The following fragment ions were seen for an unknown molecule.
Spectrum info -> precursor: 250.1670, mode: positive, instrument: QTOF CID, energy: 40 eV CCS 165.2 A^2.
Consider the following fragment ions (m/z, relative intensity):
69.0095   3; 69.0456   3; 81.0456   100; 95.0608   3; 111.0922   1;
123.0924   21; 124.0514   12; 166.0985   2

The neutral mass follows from [M+H]+ as 250.1670 - 1.0073 = 249.1597 Da.
The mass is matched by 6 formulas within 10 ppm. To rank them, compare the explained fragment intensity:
C12H19N5O +3.1 ppm, 100%
C9H20FN5O2 -1.5 ppm, 3%
C10H24N3O2P -3.6 ppm, 3%
C12H27NS2 +4.9 ppm, 0%
Selected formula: C12H19N5O (error +3.1 ppm, RDBE 6).
Reading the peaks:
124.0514 C5H6N3O+, loss of C7H14N2
123.0924 C7H11N2+, loss of C5H9N3O
81.0456 C4H5N2+, loss of C8H15N3O
What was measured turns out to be n1oc(NCc2cnn(CCC)c2)nc1C(C)C, i.e. C12H19N5O.
